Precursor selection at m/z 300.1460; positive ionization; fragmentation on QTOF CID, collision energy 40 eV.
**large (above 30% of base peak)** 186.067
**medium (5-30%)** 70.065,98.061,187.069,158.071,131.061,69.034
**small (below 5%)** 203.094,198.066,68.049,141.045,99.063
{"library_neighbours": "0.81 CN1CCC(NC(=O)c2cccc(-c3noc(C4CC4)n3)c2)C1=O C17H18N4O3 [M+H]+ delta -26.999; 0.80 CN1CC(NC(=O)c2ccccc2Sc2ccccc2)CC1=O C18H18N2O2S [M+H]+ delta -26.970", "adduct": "[M+H]+", "neutral_mass": "299.1382", "candidate_formulas": "C9H23Cl2N7 (-1.6 ppm), C15H17N5O2 (+1.7 ppm), C8H22FN7S2 (+8.4 ppm); 26 CHNOPSFCl formulas within 10 ppm", "formula": "C15H17N5O2", "precursor_ion": "C15H18N5O2+", "fragments": "203.094 C10H11N4O+; 198.066 C11H8N3O+; 186.067 C10H8N3O+; 158.071 C9H8N3+; 131.061 C8H7N2+; 98.061 C5H8NO+; 70.065 C4H8N+; 69.034 C4H5O+", "smiles": "N1CCC(C(=O)Nc2ccccc2-n2ccc(C(N)=O)n2)C1"}
